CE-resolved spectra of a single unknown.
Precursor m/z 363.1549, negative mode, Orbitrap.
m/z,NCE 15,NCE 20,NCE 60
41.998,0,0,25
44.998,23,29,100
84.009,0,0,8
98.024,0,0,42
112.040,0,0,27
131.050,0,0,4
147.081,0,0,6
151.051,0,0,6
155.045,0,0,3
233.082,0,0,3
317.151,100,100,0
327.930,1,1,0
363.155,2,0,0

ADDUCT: [M+HCOO]-
FRAGMENTS: 317.151 C17H21N2O4-; 112.040 C5H6NO2-; 98.024 C4H4NO2-; 41.998 CNO-
FORMULA: C17H22N2O4
SMILES: CC(O)(CCc1ccccc1)CNC(=O)CN1C(=O)CCC1=O
